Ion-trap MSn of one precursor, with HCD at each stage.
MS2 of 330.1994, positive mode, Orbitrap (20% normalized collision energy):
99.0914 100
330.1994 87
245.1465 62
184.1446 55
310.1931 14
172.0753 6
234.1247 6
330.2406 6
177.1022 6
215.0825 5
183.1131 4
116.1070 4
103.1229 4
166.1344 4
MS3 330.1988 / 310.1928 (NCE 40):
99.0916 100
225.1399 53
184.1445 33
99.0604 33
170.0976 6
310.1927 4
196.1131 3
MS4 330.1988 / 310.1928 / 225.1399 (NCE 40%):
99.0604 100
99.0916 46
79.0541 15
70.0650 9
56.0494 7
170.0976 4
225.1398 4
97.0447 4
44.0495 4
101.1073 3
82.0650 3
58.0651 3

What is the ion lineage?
C16H26F2N3O2+, minus FH gives C16H25FN3O2+, minus C4H7NO gives C12H18FN2O+
Adduct: [M+H]+
Formula: C16H25F2N3O2
Smiles: O=C(CN1CCN(C(=O)C2CCCC(F)(F)C2)CC1)NC1CC1
